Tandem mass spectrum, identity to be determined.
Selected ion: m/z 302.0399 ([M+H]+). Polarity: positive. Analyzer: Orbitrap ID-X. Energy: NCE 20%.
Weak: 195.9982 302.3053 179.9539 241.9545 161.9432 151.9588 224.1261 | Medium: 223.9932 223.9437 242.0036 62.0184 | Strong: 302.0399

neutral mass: 301.0328
fragments: 223.9932 C10H7ClNOS+, 195.9982 C9H7ClNS+
formula: C16H12ClNOS
smiles: Cn1c(=O)c(Sc2ccccc2)c(Cl)c2ccccc21
